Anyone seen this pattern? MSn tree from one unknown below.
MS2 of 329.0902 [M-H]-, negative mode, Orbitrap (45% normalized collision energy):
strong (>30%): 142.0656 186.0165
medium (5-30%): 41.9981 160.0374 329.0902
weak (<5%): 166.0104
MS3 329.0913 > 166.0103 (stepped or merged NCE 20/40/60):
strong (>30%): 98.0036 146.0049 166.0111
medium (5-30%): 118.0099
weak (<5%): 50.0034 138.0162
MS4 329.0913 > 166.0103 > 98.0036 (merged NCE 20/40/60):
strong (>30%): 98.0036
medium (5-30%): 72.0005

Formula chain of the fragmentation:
C18H12F3N2O- -(C10H10FN)-> C8H2F2NO- -(CH2F2O)-> C7N-
1. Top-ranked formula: C18H13F3N2O
2. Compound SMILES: C(F)(F)(F)c1ccc(NC(=O)c2cc3ccccc3nc2C)cc1
